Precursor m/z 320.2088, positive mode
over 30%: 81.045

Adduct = [M+H]+
Candidate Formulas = C16H25N5O2 (+2.2 ppm), C15H29NO6 (+6.4 ppm), C11H23F2N9 (-9.2 ppm), C14H24F3N5 (+9.8 ppm); 12 CHNOPSFCl formulas within 10 ppm
Formula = C16H25N5O2
Fragments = 81.045 C4H5N2+
Smiles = Cc1noc(C2CCC(CNCc3cnn(C(C)(C)C)c3)O2)n1
Instrument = Bruker timsTOF Pro 2
Collision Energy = 60 eV
Ccs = 179.9
